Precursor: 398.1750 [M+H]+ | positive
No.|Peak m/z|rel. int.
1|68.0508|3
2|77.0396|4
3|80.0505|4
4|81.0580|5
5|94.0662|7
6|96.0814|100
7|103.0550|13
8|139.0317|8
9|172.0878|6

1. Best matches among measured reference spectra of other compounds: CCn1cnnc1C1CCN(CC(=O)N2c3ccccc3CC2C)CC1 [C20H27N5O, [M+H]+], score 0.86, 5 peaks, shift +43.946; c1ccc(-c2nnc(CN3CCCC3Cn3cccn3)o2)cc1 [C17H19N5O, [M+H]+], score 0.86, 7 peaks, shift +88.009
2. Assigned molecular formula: C21H24ClN5O
3. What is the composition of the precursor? C21H25ClN5O+
4. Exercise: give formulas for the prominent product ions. 172.0878 C10H10N3+; 139.0317 C8H8Cl+; 103.0550 C8H7+; 96.0814 C6H10N+; 94.0662 C6H8N+; 81.0580 C5H7N+; 80.0505 C5H6N+; 77.0396 C6H5+
5. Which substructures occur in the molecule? amide; tertiary amine; benzene ring; pyridine; piperidine; aryl chloride
6. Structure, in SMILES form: C1CC(c2nnc3ccccn23)CCN1CC(=O)NC(C)c1ccccc1Cl
7. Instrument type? Bruker timsTOF Pro 2
8. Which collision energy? 60 eV
9. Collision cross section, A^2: 196.8
